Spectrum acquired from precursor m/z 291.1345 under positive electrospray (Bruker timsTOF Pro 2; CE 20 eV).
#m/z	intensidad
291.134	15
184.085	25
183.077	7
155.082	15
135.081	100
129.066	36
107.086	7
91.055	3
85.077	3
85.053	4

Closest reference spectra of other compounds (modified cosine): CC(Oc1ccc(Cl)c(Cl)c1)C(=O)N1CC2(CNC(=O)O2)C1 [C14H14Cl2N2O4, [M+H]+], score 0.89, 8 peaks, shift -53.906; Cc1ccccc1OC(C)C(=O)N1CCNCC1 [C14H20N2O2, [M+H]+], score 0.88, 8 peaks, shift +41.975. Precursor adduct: [M+H]+. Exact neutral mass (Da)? 290.1267. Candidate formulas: C15H18N2O4 (+2.0 ppm), C13H20F2N2OS (+2.7 ppm), C15H18F4O (-7.4 ppm), C15H21ClF2O (+8.0 ppm), C14H21F2O2P (+8.6 ppm); 28 CHNOPSFCl formulas within 10 ppm. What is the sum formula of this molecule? C15H18N2O4. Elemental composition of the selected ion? C15H19N2O4+. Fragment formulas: 184.085 C8H12N2O3+; 183.077 C8H11N2O3+; 155.082 C7H11N2O2+; 135.081 C9H11O+; 129.066 C5H9N2O2+; 107.086 C8H11+; 85.077 C4H9N2+; 85.053 C4H7NO+. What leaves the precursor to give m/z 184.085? C7H7O. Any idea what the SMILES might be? Cc1ccc(OC(C)C(=O)N2CC3(CNC(=O)O3)C2)cc1.
